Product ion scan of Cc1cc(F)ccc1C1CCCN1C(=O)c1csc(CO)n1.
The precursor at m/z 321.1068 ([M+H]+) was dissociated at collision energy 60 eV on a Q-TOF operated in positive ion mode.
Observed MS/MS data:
(148.0686, 28%)
(147.0609, 33%)
(146.0529, 15%)
(141.9963, 100%)
(135.0603, 17%)
(133.0453, 32%)
(128.0625, 20%)
(127.0543, 6%)
(123.0606, 82%)
(115.0545, 18%)
(114.0011, 39%)
(111.9857, 26%)
(109.0450, 27%)
(103.0545, 18%)
(83.9905, 43%)
(77.0390, 12%)
CCS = 170.8
